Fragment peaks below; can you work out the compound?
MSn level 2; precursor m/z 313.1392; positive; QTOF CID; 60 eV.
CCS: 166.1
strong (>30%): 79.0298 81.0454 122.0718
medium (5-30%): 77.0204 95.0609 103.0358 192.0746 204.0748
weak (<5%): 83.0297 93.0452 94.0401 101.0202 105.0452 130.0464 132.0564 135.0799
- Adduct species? [M+H]+
- Write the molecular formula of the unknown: C13H15F3N6
- Any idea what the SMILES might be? CN(Cc1nnc2n1CCCC2C(F)(F)F)c1cnccn1
